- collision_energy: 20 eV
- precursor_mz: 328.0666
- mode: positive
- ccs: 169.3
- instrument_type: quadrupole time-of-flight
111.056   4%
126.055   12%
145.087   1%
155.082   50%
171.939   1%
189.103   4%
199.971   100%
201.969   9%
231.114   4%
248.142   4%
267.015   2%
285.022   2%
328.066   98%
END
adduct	[M+H]+
formula	C13H18BrN3O2
smiles	CCn1cc(Br)cc1C(=O)N1CCOC2CNCC21
